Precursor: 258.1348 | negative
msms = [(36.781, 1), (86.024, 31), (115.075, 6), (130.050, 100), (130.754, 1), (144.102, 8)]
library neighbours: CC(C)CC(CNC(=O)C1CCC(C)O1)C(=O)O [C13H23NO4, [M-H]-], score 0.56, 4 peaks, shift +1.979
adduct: [M-H]-
neutral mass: 259.1420
formula: C12H21NO5
fragments: 144.102 C7H14NO2-, 130.050 C5H8NO3-, 86.024 C3H4NO2-
rdbe: 3
smiles: CC(C)CC(CNC(=O)C1COCCO1)C(=O)O
instrument: Bruker timsTOF Pro 2
collision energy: 40 eV
ccs: 228.7
